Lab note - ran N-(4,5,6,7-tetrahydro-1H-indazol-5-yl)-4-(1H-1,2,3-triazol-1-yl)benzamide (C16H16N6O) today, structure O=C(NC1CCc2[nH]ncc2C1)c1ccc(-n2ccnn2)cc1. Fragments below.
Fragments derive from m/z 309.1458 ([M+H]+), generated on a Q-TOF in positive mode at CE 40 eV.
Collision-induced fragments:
strong (>30%): 121.077 [C7H9N2+] 144.045 [C9H6NO+] 94.066 [C6H8N+]
medium (5-30%): 116.050 [C8H6N+] 119.062 [C7H7N2+] 89.040 [C7H5+] 104.050 [C7H6N+] 118.066 [C8H8N+] 104.027 77.040 [C6H5+] 120.069 [C7H8N2+]
